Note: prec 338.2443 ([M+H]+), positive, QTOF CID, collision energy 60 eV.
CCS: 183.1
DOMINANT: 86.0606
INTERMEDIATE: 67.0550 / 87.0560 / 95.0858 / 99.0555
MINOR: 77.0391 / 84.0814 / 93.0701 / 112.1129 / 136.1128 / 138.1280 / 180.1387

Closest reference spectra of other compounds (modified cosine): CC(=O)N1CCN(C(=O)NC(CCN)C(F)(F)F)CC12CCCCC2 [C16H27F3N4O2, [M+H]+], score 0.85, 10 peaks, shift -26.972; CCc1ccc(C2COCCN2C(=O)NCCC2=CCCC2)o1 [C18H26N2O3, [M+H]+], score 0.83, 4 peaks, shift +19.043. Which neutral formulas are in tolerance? C11H31N9OS (-0.6 ppm), C18H31N3O3 (+1.4 ppm), C13H29F2N7O (-9.3 ppm); 16 CHNOPSFCl formulas within 10 ppm. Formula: C18H31N3O3. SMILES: COC1CCCC1NC(=O)N1CCN(C(C)=O)C2(CCCCC2)C1.
